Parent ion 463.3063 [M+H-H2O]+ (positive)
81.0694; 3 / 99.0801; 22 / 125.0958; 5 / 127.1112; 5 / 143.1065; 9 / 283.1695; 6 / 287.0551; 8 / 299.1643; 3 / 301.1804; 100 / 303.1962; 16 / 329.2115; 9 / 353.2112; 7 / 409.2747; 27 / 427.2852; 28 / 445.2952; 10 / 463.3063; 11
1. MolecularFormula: C27H44O7
2. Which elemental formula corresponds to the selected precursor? C27H43O6+
3. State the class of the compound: Lipids and lipid-like molecules > Steroids and steroid derivatives > Bile acids, alcohols and derivatives
4. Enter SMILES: CC(C)(O)CCC(O)C(C)(O)C1CCC2(O)C3=CC(=O)C4CC(O)C(O)CC4(C)C3CCC12C
5. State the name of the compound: 20-HYDROXYECDYSONE
6. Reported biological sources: Rhaponticum carthamoides, Ajuga reptans, Rhaponticum integrifolium, among others
7. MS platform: Orbitrap ID-X
8. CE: NCE 20
